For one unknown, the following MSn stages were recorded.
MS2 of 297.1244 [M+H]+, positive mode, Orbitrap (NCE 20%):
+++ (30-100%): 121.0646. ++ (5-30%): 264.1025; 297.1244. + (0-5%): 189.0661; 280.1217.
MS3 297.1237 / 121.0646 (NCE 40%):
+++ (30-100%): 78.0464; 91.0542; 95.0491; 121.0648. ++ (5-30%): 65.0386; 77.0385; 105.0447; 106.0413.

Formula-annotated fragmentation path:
C17H17N2O3+, minus C9H8N2O2 gives C8H9O+
Formula	C17H16N2O3
Smiles	COc1ccc(Cn2ccc3ccc(C(=O)NO)cc32)cc1
